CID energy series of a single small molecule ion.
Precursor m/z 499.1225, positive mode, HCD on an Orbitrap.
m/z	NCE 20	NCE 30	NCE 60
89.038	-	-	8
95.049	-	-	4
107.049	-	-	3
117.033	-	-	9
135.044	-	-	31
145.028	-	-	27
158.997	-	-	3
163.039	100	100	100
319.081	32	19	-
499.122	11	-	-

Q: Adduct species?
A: [M+H-H2O]+
Q: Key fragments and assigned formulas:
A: 319.081 C16H15O7+; 163.039 C9H7O3+; 145.028 C9H5O2+; 135.044 C8H7O2+
Q: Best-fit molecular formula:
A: C25H24O12
Q: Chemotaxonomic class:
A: Organooxygen compounds / Alcohols and polyols
Q: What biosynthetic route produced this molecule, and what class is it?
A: Shikimates and Phenylpropanoids / Phenylpropanoids (C6-C3) / Cinnamic acids and derivatives
Q: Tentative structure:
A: c1(C=CC(=O)OC2CC(O)(C(=O)O)CC(OC(=O)C=Cc3ccc(O)c(O)c3)C2O)ccc(O)c(O)c1
Q: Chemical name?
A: Dicaffeoylquinic acid
Q: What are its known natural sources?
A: Ipomoea batatas, Solidago canadensis, Pyrus communis and others
